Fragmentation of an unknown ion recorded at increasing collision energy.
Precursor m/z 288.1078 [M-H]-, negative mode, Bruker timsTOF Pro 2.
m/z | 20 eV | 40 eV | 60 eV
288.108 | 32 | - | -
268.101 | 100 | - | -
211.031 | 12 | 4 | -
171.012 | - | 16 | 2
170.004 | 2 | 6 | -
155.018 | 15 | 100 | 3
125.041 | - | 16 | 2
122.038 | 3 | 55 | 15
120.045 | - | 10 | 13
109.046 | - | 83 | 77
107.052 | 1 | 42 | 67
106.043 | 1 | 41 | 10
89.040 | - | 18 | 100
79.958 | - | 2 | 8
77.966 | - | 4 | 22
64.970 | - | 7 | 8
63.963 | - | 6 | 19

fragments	268.101 C13H18NO3S-, 211.031 C9H9NO3S-, 155.018 C7H7O2S-, 109.046 C7H6F-, 77.966 NO2S-, 63.963 O2S-
formula	C13H20FNO3S
smiles	Cc1cccc(S(=O)(=O)NC(CO)C(C)(C)C)c1F
